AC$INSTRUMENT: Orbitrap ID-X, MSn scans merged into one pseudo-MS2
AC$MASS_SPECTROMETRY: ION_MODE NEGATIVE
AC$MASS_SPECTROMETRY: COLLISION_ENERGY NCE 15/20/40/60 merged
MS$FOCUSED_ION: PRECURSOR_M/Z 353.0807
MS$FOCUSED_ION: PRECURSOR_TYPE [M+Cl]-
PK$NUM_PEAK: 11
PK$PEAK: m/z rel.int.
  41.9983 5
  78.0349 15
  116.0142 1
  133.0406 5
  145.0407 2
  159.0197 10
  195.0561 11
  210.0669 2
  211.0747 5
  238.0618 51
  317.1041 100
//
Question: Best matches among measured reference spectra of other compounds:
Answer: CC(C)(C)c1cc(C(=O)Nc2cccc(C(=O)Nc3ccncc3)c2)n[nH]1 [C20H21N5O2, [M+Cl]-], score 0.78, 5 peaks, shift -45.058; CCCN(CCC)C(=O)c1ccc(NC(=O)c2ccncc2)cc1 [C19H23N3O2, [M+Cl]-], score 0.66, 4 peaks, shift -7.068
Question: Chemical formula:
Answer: C18H14N4O2
Question: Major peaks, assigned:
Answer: 317.1041 C18H13N4O2-, 238.0618 C13H8N3O2-, 78.0349 C5H4N-
Question: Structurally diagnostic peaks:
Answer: 41.9983 = cyanate
Question: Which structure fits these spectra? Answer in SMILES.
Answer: O=C(Nc1ccccc1NC(=O)c1ccncc1)c1ccncc1
